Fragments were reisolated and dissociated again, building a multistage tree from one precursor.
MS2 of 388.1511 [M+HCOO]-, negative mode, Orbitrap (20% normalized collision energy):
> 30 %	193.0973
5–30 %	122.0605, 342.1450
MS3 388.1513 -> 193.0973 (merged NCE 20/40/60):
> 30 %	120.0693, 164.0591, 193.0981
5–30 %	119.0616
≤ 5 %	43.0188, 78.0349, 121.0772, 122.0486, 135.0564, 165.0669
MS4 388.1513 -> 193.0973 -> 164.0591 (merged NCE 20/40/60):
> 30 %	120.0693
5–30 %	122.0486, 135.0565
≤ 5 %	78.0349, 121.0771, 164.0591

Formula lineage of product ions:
C19H22N3O6- -(C9H9NO4)-> C10H13N2O2- -(C2H5)-> C8H8N2O2-
Determine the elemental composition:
C18H21N3O4
Elucidated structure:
CCOC(=O)c1cc(NC(=O)Nc2cccc(OC)c2)c(C)nc1C
